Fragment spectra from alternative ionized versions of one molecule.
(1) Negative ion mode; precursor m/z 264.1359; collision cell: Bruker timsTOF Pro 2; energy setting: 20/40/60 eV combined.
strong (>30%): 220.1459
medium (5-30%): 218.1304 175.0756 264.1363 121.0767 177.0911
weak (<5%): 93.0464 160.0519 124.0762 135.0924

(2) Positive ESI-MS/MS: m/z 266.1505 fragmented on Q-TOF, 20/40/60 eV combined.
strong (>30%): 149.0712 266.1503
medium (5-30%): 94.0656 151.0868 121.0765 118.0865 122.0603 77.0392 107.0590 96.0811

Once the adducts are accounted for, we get 265.1432 from 264.1359 as [M-H]-; 265.1432 from 266.1505 as [M+H]+.
formula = C13H19N3O3
fragments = from the [M-H]- precursor, 220.1459 C12H18N3O-; 218.1304 C12H16N3O-; 121.0767 C7H9N2-
smiles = C(=O)(O)CN(CCC)C(=O)c1cncnc1C(C)C
